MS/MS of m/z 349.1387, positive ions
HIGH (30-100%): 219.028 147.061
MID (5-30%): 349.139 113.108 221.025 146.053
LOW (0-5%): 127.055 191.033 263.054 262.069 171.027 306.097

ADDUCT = [M+H]+
CANDIDATE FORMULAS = C20H25ClOS (-0.1 ppm), C18H21FN2O2S (+1.9 ppm), C10H20N8O4S (-4.0 ppm); 86 CHNOPSFCl formulas within 10 ppm
FORMULA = C18H21FN2O2S
RDBE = 9
GROUPS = amide, alcohol, tertiary amine, benzene ring, piperazine, thiophene, aryl fluoride
SMILES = Cc1cc(C(=O)N2CCN(CCO)CC2)sc1-c1ccc(F)cc1
NAME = 2-{4-[5-(4-fluorophenyl)-4-methylthiophene-2-carbonyl]piperazin-1-yl}ethan-1-ol
INSTRUMENT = Bruker timsTOF Pro 2
COLLISION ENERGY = stepped 20/40/60 eV
CCS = 193.6
